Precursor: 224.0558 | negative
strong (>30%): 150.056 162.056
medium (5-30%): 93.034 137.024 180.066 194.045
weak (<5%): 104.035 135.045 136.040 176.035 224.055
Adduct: [M-H]-
Candidate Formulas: C8H13F2NO2S (-1.9 ppm), C10H11NO5 (-2.9 ppm), C6H7F4N5 (-3.0 ppm), C11H12FNOS (+3.2 ppm); 5 CHNOPSFCl formulas within 5 ppm
Formula: C10H11NO5
Fragments: 194.045 C9H8NO4-, 180.066 C9H10NO3-, 162.056 C9H8NO2-, 150.056 C8H8NO2-, 136.040 C7H6NO2-, 93.034 C6H5O-
Class: Benzenoids > Benzene and substituted derivatives > Benzoic acids and derivatives
Np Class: Amino acids and Peptides; Small peptides
Groups: carboxylic acid; amide; phenol; alcohol; benzene ring
Smiles: O=C(NC(CO)C(=O)O)c1ccccc1O
Name: Madurastatin B2
Instrument: Orbitrap ID-X
Collision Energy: 30% (normalized)
